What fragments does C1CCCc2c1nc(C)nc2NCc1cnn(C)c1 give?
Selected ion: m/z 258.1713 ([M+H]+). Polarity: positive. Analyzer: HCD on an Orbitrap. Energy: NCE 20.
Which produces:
95.0604	21
164.1183	8
176.1184	3
258.1713	100
